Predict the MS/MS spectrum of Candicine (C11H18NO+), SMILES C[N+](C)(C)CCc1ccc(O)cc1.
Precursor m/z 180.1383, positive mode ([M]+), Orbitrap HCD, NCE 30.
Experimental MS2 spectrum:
mz,intensity
180.138,7
121.064,100
93.070,5
60.080,14
